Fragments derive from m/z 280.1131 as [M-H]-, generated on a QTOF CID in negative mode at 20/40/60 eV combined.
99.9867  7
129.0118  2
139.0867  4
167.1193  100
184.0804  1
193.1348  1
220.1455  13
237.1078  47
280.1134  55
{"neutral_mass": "281.1198", "candidate_formulas": "C13H19N3O2S (+2.1 ppm), C11H21FNO4P (+4.1 ppm), C10H18ClF2N5 (-5.3 ppm), C10H23N3O2S2 (-9.9 ppm); 21 CHNOPSFCl formulas within 10 ppm", "formula": "C13H19N3O2S", "smiles": "[nH]1c(CNC(=O)C2CCN(C3CC3)CC2)csc1=O"}
